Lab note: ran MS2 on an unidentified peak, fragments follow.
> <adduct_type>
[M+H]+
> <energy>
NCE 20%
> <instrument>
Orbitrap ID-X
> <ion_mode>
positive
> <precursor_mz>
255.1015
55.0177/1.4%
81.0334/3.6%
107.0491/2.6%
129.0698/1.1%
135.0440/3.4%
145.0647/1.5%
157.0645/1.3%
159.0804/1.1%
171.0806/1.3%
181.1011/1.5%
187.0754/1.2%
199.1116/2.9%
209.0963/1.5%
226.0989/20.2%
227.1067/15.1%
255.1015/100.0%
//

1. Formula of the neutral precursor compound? C16H14O3
2. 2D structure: O=C1C(=Cc2ccco2)CCCC1=Cc1ccco1
